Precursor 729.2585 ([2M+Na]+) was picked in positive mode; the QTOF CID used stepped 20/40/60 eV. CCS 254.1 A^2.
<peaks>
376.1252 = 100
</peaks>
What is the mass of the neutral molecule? 353.1351
Give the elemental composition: C17H18F3N3O2
